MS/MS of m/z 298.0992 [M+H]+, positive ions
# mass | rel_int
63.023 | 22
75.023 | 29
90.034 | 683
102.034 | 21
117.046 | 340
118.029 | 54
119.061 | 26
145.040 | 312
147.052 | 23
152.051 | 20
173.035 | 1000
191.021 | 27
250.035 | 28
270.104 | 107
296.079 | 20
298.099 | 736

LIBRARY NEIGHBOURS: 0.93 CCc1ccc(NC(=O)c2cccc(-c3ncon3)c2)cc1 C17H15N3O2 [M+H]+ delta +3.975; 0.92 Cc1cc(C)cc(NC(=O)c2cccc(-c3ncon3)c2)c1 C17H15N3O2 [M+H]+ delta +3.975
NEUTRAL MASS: 297.0914
CANDIDATE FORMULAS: C10H18Cl2FN5 (-1.4 ppm), C16H12FN3O2 (+1.9 ppm), C13H13F2N3O3 (-1.9 ppm), C9H17FN3O5P (+9.9 ppm); 36 CHNOPSFCl formulas within 10 ppm
FORMULA: C16H12FN3O2
SMILES: Cc1ccc(F)cc1NC(=O)c1cccc(-c2ncon2)c1
NAME: N-(5-fluoro-2-methylphenyl)-3-(1,2,4-oxadiazol-3-yl)benzamide
INSTRUMENT: Bruker timsTOF Pro 2
COLLISION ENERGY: 20/40/60 eV combined
CCS: 169.2
